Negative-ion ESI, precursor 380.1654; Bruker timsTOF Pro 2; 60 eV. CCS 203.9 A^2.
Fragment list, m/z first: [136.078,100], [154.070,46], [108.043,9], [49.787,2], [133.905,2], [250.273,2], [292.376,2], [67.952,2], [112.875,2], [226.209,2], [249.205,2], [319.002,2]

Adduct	[M+HCOO]-
Formula	C17H25N3O2S
Smiles	Cc1cc(C(C)NC(=O)NC23CCCCC2NC(=O)C3)c(C)s1
